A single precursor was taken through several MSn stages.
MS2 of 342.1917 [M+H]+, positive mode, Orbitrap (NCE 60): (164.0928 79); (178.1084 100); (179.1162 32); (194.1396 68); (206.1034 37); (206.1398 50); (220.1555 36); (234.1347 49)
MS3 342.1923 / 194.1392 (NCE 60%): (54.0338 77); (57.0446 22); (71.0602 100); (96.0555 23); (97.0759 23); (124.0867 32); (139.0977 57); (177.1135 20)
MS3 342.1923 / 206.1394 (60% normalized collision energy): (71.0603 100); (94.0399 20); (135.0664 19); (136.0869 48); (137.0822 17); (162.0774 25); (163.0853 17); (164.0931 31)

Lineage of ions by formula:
C18H24N5O2+, minus C9H8O2 gives C9H16N5+
C18H24N5O2+, minus C8H8O2 gives C10H16N5+
Question: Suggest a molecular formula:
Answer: C18H23N5O2
Question: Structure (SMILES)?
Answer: CN(C)c1nc(N2CCCC2)ncc1NC(=O)COc1ccccc1
